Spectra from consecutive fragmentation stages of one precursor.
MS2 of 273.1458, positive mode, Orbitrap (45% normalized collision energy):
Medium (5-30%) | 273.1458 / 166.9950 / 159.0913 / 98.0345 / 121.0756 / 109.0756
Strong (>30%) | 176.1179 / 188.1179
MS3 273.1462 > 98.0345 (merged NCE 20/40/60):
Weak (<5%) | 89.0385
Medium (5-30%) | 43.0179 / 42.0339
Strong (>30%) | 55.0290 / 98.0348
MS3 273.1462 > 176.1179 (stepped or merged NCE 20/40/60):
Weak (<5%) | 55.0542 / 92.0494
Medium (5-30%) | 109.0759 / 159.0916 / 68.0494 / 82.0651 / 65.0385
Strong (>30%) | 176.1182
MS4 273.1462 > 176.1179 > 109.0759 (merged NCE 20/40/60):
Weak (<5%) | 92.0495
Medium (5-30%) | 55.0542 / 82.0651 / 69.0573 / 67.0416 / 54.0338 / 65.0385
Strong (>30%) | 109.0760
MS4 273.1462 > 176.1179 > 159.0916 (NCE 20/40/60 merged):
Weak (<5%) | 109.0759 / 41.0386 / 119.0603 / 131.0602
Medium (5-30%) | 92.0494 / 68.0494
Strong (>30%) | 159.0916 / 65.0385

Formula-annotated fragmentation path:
C13H17N6O+ -(C10H13N3)-> C3H4N3O+
C13H17N6O+ -(C3H3N3O)-> C10H14N3+ -(H3N)-> C10H11N2+
- Ion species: [M+H]+
- Formula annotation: C13H16N6O
- Tentative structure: O=c1[nH]nc(CNc2nc(C3CC3)nc3c2CCC3)[nH]1
